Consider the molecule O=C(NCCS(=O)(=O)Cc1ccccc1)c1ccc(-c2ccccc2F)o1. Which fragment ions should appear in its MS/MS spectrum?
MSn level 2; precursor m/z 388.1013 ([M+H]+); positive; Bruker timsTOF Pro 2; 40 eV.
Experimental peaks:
91.0546 86
133.0453 34
189.0352 100
232.0771 4
Ion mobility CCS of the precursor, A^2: 191.2
